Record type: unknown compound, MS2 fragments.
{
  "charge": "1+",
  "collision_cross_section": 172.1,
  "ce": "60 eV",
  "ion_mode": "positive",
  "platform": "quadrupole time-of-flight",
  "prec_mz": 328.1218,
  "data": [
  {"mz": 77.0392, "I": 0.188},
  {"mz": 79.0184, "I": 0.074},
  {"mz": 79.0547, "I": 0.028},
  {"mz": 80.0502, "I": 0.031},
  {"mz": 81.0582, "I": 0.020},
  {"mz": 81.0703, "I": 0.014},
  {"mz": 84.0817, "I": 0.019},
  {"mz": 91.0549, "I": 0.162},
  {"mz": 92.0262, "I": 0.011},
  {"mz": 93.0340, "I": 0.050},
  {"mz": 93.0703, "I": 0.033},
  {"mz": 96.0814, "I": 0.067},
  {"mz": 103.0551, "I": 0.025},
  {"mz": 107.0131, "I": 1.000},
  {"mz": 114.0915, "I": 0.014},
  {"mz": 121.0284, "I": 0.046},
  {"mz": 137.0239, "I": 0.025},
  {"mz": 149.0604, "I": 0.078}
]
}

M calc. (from [M+H]+): 328.1218 - 1.0073 = 327.1145 Da
formula_candidates=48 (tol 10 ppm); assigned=C15H21NO5S; error=+1.5 ppm; rdbe=6
Formulas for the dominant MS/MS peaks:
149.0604 C9H9O2+, loss of C6H13NO3S
107.0131 C6H3O2+, loss of C9H19NO3S
91.0549 C7H7+, loss of C8H15NO5S
79.0184 C5H3O+, loss of C10H19NO4S
77.0392 C6H5+, loss of C9H17NO5S; phenyl
Candidate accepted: CC1CN(S(=O)(=O)c2ccc3c(c2)OCCCO3)CC1CO, C15H21NO5S.
